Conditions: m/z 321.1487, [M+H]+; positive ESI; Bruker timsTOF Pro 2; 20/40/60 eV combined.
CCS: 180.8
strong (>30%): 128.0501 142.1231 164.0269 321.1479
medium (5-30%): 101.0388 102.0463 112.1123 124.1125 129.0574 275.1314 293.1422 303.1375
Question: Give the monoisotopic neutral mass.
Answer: 320.1404
Question: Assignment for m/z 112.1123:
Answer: C7H14N+
Question: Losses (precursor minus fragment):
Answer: H2O (water) to 303.1375
Question: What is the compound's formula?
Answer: C16H21ClN4O
Question: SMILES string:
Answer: CCC1(CO)CCCN1Cc1cn(-c2ccc(Cl)cc2)nn1
